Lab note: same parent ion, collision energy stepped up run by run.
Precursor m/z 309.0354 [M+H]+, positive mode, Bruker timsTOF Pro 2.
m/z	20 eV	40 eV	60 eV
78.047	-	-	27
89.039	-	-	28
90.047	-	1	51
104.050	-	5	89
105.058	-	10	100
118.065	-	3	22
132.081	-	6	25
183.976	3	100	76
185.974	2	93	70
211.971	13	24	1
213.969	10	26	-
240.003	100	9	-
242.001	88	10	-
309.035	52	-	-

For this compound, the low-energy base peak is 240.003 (C10H11BrNO+) and the high-energy base peak is 105.058 (C7H7N+).
Determine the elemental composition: C12H13BrN4O
What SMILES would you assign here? Cc1cc(NC(=O)CCn2cncn2)ccc1Br
Identity: N-(4-bromo-3-methylphenyl)-3-(1H-1,2,4-triazol-1-yl)propanamide
